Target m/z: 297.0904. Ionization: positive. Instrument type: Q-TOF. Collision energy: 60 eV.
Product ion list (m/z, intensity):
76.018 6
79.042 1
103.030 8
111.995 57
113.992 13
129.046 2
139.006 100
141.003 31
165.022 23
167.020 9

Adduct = [M+H]+
Neutral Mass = 296.0829
Precursor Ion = C16H14ClN4+
Fragments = 165.022 C8H6ClN2+
Formula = C16H13ClN4
Rdbe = 12
Groups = secondary amine; nitrile; benzene ring; pyridine; imidazole; aryl chloride
Name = 4-{[({6-chloroimidazo[1,2-a]pyridin-2-yl}methyl)amino]methyl}benzonitrile
Smiles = Clc1ccc2nc(CNCc3ccc(C#N)cc3)cn2c1
